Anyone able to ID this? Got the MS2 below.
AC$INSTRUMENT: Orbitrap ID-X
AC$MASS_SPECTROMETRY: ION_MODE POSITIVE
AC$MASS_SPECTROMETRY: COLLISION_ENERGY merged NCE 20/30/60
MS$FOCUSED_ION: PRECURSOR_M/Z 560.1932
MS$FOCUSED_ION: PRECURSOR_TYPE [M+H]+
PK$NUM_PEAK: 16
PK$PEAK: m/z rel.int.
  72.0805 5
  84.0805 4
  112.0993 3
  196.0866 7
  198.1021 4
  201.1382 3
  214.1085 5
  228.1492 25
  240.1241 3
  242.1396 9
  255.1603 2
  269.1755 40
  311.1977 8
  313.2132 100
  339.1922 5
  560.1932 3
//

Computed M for [M+H]+: 560.1932 - 1.0073 = 559.1859
Mass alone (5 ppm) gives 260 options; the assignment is C26H31Cl2N7O3, error -1.1 ppm, RDBE 14.
Observed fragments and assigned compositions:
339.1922 C18H23N6O+, loss of C8H9Cl2NO2
313.2132 C17H25N6+, loss of C9H7Cl2NO3
311.1977 C17H23N6+, loss of C9H9Cl2NO3
242.1396 C13H16N5+, loss of C13H16Cl2N2O3
214.1085 C11H12N5+, loss of C15H20Cl2N2O3
196.0866 C12H10N3+, loss of C14H22Cl2N4O3
72.0805 C4H10N+, loss of C22H22Cl2N6O3
Substructure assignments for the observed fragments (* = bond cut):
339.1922 *C(=O)N(C)c1cc(Nc2ccc(N3CCN(CC)CC3)cc2)ncn1
313.2132 *N(C)c1cc(Nc2ccc(N3CCN(CC)CC3)cc2)ncn1
311.1977 *N(C)c1cc(Nc2ccc(N3CCN(CC)CC3)cc2)ncn1
What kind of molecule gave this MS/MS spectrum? Piperazines
It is Infigratinib, C26H31Cl2N7O3; SMILES string CCN1CCN(c2ccc(Nc3cc(N(C)C(=O)Nc4c(Cl)c(OC)cc(OC)c4Cl)ncn3)cc2)CC1.
